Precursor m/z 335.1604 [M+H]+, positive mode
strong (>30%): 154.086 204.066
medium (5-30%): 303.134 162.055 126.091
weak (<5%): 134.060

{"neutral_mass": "334.1529", "candidate_formulas": "C17H22N2O5 (+0.8 ppm), C14H23FN2O6 (-2.7 ppm), C15H21F3N2O3 (+8.1 ppm), C10H22F4N6S (-9.4 ppm); 50 CHNOPSFCl formulas within 10 ppm", "formula": "C17H22N2O5", "fragments": "303.134 C16H19N2O4+; 204.066 C11H10NO3+; 162.055 C9H8NO2+; 154.086 C8H12NO2+; 126.091 C7H12NO+", "name": "methyl 2-methyl-2-[N-methyl-3-(3-oxo-3,4-dihydro-2H-1,4-benzoxazin-4-yl)propanamido]propanoate", "smiles": "COC(=O)C(C)(C)N(C)C(=O)CCN1C(=O)COc2ccccc21", "instrument": "Bruker timsTOF Pro 2", "collision_energy": "20 eV", "ccs": "262.1"}
